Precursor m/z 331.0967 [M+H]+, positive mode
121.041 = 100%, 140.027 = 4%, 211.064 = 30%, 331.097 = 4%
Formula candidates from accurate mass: C16H15ClN4O2 (+3.2 ppm), C15H15N4O3P (+3.8 ppm), C21H15ClN2 (-8.9 ppm); 83 CHNOPSFCl formulas within 10 ppm
So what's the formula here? C16H15ClN4O2
What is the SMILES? O=C(Nc1ccncc1)NC1CCN(c2ccccc2Cl)C1=O
Title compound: 3-[1-(2-chlorophenyl)-2-oxopyrrolidin-3-yl]-1-(pyridin-4-yl)urea
Instrument: Bruker timsTOF Pro 2
Collision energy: 20 eV
Collision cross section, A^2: 179.2
